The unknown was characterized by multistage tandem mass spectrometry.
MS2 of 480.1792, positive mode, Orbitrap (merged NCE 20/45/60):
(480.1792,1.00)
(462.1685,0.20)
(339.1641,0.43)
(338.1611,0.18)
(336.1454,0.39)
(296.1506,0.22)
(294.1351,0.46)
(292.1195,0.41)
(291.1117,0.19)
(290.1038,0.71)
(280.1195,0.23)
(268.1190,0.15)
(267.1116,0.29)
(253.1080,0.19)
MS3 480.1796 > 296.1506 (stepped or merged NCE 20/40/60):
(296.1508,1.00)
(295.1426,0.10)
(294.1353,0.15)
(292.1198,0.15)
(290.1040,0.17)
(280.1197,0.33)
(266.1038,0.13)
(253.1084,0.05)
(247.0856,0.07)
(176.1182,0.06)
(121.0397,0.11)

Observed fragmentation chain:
C25H27ClN5O3+ -(C9H9ClO2)-> C16H18N5O+
{"adduct": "[M+H]+", "formula": "C25H26ClN5O3", "smiles": "C1COCCN1c1cc(C)c2nc(-c3c(NCC(O)c4cccc(Cl)c4)cc[nH]c3=O)[nH]c2c1"}
